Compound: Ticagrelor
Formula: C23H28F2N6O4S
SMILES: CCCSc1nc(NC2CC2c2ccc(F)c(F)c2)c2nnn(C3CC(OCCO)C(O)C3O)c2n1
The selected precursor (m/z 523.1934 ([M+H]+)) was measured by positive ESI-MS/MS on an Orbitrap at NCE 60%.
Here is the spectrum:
73.028[11]; 81.033[10]; 127.035[96]; 133.044[57]; 151.035[27]; 153.051[100]; 168.062[9]; 217.057[8]
